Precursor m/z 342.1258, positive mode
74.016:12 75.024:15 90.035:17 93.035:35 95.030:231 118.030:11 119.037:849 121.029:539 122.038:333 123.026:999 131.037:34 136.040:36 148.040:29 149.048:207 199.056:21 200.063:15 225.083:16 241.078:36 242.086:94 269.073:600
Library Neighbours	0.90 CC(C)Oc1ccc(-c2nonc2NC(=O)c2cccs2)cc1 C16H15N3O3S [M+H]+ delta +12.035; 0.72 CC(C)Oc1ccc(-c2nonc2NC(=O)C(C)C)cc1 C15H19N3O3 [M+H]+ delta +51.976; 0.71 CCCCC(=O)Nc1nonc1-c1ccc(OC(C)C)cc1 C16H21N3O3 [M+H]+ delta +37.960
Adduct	[M+H]+
Candidate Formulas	C7H19ClF3N7O3 (-1.4 ppm), C16H21FNO4P (-2.1 ppm), C18H16FN3O3 (+2.8 ppm), C11H24N3O5PS (+3.2 ppm); 65 CHNOPSFCl formulas within 10 ppm
Formula	C18H16FN3O3
Fragments	123.026 C7H4FO+; 122.038 C7H5FN+; 95.030 C6H4F+
Rdbe	12
Groups	amide; benzene ring; aryl fluoride
Smiles	c1(-c2ccc(OC(C)C)cc2)nonc1NC(=O)c1ccc(F)cc1
Name	4-fluoro-N-{4-[4-(propan-2-yloxy)phenyl]-1,2,5-oxadiazol-3-yl}benzamide
Instrument	Bruker timsTOF Pro 2
Collision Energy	40 eV
Ccs	183.4
